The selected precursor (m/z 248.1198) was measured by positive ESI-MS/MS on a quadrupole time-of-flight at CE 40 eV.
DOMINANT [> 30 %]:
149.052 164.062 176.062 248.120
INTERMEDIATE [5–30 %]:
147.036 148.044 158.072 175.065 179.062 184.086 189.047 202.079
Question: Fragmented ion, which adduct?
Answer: [M+H]+
Question: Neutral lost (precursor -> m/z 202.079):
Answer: C2H6O
Question: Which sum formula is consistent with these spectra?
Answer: C13H14FN3O
Question: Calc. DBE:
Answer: 8
Question: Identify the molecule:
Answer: 1-(5-fluoroquinazolin-4-yl)piperidin-3-ol
Question: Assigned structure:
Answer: OC1CCCN(c2ncnc3cccc(F)c23)C1
